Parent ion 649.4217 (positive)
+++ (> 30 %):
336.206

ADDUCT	[2M+Na]+
FORMULA	C19H27N3O
PRECURSOR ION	C38H54N6NaO2+
INSTRUMENT	Bruker timsTOF Pro 2
COLLISION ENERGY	20 eV
CCS	241.3
